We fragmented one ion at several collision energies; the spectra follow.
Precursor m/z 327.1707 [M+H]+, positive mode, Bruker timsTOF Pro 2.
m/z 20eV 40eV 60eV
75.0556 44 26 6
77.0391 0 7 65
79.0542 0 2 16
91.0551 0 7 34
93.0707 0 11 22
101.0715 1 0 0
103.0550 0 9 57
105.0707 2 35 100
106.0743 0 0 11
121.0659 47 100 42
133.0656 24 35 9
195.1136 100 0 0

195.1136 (C10H15N2O2+) is most intense at low collision energy but is overtaken by 105.0707 (C8H9+) at high collision energy.
Fragments	195.1136 C10H15N2O2+; 133.0656 C9H9O+; 121.0659 C8H9O+; 105.0707 C8H9+; 103.0550 C8H7+; 93.0707 C7H9+; 91.0551 C7H7+; 79.0542 C6H7+
Formula	C19H22N2O3
Smiles	Cc1ccc2c(c1)C(NC(=O)N(C)C(C)c1cccc(O)c1)CO2
